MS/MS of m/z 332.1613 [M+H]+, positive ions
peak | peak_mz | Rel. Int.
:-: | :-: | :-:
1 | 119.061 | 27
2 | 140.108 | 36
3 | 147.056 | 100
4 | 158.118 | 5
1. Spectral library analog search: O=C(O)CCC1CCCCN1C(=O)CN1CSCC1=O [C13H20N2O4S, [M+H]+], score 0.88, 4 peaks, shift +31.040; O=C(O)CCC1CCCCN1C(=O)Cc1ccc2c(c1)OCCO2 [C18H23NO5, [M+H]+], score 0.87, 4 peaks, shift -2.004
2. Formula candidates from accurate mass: C17H21N3O4 (+2.5 ppm), C13H27ClFNO5 (-6.5 ppm), C17H22ClN5 (-7.1 ppm), C8H20F3N9S (+7.8 ppm); 44 CHNOPSFCl formulas within 10 ppm
3. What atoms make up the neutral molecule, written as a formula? C17H21N3O4
4. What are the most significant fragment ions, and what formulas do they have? 158.118 C8H16NO2+; 147.056 C8H7N2O+; 140.108 C8H14NO+; 119.061 C7H7N2+
5. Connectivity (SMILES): O=C(O)CCC1CCCCN1C(=O)Cn1c(=O)[nH]c2ccccc21
6. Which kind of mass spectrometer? Bruker timsTOF Pro 2
7. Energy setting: 40 eV
8. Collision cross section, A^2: 175.3
